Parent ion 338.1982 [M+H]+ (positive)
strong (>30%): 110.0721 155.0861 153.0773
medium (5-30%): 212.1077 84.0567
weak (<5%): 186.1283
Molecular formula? C19H23N5O
Determine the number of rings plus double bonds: 11
Any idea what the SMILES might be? CC(NC(=O)N(C)CCc1cccc2ccccc12)c1nncn1C
MS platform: Bruker timsTOF Pro 2
CE: 40 eV
CCS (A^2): 171.5
